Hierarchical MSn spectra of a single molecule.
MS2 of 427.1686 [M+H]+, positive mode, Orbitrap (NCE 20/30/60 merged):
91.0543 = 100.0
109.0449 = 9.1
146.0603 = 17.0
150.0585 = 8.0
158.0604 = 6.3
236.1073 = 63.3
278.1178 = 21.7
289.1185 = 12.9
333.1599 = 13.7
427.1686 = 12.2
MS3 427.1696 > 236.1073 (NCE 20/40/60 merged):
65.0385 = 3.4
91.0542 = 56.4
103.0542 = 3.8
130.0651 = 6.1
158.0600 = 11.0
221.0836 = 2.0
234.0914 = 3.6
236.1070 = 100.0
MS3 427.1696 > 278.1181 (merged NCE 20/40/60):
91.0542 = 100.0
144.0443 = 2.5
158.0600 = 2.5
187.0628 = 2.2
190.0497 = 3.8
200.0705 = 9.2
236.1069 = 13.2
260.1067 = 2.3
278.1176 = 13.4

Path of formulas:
C23H27N2O4S+ -(C7H13NO3S)-> C16H14NO+
C23H27N2O4S+ -(C5H11NO2S)-> C18H16NO2+
Which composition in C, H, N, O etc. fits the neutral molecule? C23H26N2O4S. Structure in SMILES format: S(C)CCC(NC(=O)CCn1ccc2ccc(OCc3ccccc3)cc21)C(=O)O.
